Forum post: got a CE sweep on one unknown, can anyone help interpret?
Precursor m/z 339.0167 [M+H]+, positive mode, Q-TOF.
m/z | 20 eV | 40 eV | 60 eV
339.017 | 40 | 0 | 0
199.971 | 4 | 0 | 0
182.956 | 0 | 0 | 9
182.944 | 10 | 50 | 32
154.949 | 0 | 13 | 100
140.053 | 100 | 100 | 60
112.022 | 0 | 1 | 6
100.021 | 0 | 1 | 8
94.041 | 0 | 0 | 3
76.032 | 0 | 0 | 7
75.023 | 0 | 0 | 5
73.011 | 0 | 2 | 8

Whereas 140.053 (C7H10NS+) is the most intense fragment under gentle conditions, 154.949 (C6H4Br+) prevails under harsh ones.
Note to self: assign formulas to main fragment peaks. 182.944 C7H4BrO+; 154.949 C6H4Br+; 140.053 C7H10NS+
Q: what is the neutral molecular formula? C14H15BrN2OS
Write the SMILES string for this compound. Cc1csc(C(C)CNC(=O)c2ccccc2Br)n1
